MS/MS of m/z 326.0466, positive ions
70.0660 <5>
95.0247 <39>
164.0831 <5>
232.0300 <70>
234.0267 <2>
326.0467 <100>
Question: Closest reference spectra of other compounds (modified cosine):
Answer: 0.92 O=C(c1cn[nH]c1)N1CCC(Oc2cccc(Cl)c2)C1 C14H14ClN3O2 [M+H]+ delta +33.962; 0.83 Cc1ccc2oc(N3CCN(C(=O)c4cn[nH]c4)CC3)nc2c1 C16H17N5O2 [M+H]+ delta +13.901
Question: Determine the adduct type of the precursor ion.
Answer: [M+H]+
Question: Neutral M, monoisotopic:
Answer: 325.0385
Question: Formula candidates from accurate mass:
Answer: C14H13Cl2N3O2 (+2.6 ppm), C17H11NO4S (-4.8 ppm), C9H13ClFN5O3S (-5.7 ppm), C10H11N7O2S2 (-6.9 ppm); 88 CHNOPSFCl formulas within 10 ppm
Question: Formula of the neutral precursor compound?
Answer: C14H13Cl2N3O2
Question: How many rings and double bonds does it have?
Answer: 9
Question: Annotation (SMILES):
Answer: O=C(c1cn[nH]c1)N1CCC(Oc2ccc(Cl)c(Cl)c2)C1
Question: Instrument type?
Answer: Bruker timsTOF Pro 2
Question: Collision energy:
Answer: 20 eV
Question: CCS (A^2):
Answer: 176.8
